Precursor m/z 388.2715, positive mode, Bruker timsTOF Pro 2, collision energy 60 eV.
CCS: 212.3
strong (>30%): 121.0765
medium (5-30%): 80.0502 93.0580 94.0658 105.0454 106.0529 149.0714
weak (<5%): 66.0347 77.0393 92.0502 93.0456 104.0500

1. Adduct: [M+H]+
2. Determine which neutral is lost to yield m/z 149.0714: C13H25N3O
3. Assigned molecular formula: C21H33N5O2
4. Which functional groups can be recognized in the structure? amide; tertiary amine; piperazine; pyrazole
5. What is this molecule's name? 2-[4-(5-cyclopropyl-1-methyl-1H-pyrazole-4-carbonyl)piperazin-1-yl]-N-(3-methylcyclohexyl)acetamide
6. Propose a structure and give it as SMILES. CC1CCCC(NC(=O)CN2CCN(C(=O)c3cnn(C)c3C3CC3)CC2)C1
